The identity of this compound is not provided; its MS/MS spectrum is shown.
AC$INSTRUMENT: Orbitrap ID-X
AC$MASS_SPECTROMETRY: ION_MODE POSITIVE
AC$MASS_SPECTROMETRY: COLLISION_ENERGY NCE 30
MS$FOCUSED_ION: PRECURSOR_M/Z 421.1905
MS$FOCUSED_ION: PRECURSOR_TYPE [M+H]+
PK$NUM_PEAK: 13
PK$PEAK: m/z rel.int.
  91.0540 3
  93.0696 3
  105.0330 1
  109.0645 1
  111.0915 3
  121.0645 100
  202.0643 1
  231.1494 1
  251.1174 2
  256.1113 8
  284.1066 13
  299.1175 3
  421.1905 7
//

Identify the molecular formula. C20H28N4O4S
Chemical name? N-[(2-METHOXYPHENYL)METHYL]-1-{[1-(PROPAN-2-YL)-1H-IMIDAZOL-4-YL]SULFONYL}PIPERIDINE-4-CARBOXAMIDE
Annotation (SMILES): C(=O)(NCc1ccccc1OC)C1CCN(S(=O)(=O)c2cn(C(C)C)cn2)CC1
